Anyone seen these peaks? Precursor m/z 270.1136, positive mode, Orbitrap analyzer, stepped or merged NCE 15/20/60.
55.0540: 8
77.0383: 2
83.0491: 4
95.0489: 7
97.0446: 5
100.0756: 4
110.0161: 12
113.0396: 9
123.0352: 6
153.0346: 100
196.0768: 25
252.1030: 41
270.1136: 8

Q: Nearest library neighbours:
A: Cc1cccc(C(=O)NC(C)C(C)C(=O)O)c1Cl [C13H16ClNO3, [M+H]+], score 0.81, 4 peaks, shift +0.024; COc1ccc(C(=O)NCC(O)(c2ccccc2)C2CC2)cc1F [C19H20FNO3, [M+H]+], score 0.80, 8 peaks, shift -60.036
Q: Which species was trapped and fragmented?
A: [M+H]+
Q: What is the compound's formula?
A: C13H16FNO4
Q: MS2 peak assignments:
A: 252.1030 C13H15FNO3+, 196.0768 C10H11FNO2+, 153.0346 C8H6FO2+, 113.0396 C6H6FO+, 110.0161 C6H3FO+, 97.0446 C6H6F+, 83.0491 C5H7O+, 55.0540 C4H7+
Q: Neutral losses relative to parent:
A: H2O (water) to 252.1030
Q: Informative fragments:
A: 77.0383 = phenyl
Q: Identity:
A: 3-[(2-fluoro-4-methoxyphenyl)formamido]-2-methylbutanoic acid
Q: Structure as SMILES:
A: COc1ccc(C(=O)NC(C)C(C)C(=O)O)c(F)c1
